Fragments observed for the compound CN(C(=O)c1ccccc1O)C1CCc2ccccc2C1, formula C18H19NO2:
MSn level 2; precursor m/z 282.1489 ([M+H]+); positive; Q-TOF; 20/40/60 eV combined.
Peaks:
strong (>30%): 91.0545 121.0288 131.0860 152.0713 282.1495
medium (5-30%): 115.0544 116.0622 129.0702
weak (<5%): 65.0385 93.0335 103.0544 128.0622 134.0605
Collision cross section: 167.1
